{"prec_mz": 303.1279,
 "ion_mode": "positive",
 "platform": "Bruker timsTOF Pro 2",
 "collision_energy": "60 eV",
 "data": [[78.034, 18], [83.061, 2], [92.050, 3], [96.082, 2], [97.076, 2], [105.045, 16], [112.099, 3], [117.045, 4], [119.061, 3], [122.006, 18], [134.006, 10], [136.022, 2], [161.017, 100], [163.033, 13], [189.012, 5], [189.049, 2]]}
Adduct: [M+H]+
Formula: C15H18N4OS
Groups: amide, secondary amine, pyridine, piperazine, thiazole
Smiles: CC1CN(C(=O)c2cnc(-c3ccccn3)s2)CC(C)N1
Name: 3,5-dimethyl-1-[2-(pyridin-2-yl)-1,3-thiazole-5-carbonyl]piperazine
